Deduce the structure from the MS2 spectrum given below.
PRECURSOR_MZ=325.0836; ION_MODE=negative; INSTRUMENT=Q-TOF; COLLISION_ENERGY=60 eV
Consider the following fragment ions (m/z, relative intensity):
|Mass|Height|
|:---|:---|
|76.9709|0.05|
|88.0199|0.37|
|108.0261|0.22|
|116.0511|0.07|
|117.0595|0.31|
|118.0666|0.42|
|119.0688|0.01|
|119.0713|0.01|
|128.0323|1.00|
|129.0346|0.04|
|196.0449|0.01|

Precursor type [M-H]-; M(neutral) = 325.0836 + 1.0073 = 326.0909 Da.
Accurate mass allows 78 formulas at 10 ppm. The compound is C15H16F2N2O2S (+2.5 ppm, 8 rings plus double bonds).
Identify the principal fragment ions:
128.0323 C6H4F2N-, loss of C9H11NO2S
118.0666 C8H8N-, loss of C7H7F2NO2S
116.0511 C8H6N-, loss of C7H9F2NO2S
76.9709 CHO2S-, loss of C14H14F2N2
Taken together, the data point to CC(Nc1ccc(F)c(F)c1)c1ccc(NS(C)(=O)=O)cc1 (C15H16F2N2O2S).
